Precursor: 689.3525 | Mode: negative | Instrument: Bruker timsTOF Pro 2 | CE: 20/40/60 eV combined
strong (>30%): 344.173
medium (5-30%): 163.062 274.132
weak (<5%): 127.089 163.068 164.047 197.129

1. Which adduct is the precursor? [2M-H]-
2. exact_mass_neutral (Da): 345.1801
3. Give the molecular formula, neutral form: C17H23N5O3
4. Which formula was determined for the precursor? C34H45N10O6-
5. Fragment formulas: 344.173 C17H22N5O3-, 274.132 C13H16N5O2-, 127.089 C6H11N2O-
6. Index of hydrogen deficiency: 9
7. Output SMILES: CCCC(=O)N1CCCCC1C(=O)NCc1nc(-c2ccco2)n[nH]1
8. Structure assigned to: 1-butanoyl-N-{[3-(furan-2-yl)-1H-1,2,4-triazol-5-yl]methyl}piperidine-2-carboxamide
